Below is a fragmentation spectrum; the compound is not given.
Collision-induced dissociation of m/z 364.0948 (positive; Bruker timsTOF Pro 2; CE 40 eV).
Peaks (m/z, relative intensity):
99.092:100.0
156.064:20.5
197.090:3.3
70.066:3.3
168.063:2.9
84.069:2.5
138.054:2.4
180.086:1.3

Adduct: [M+H]+
Formula: C14H16F3N3O3S
Smiles: N#Cc1ccccc1S(=O)(=O)N1CCN(CC(O)C(F)(F)F)CC1
Name: 2-{[4-(3,3,3-trifluoro-2-hydroxypropyl)piperazin-1-yl]sulfonyl}benzonitrile
